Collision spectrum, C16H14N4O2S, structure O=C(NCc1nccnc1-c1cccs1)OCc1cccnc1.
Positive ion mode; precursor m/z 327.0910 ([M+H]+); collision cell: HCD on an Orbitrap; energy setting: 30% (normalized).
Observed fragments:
<peaks>
(65.038 2.0)
(92.049 100.0) = C6H6N+
(94.065 4.3) = C6H8N+
(110.060 2.3) = C6H8NO+
(175.032 11.3) = C9H7N2S+
(190.043 2.6) = C9H8N3S+
(266.074 15.2)
</peaks>
